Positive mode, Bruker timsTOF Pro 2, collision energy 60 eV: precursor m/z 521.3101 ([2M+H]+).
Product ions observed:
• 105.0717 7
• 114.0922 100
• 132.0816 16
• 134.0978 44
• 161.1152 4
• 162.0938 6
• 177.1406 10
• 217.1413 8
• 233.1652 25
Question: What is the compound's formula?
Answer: C15H20N2O2
Question: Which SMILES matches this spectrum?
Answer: CCC(=O)N1CCCNC(=O)C1Cc1ccccc1
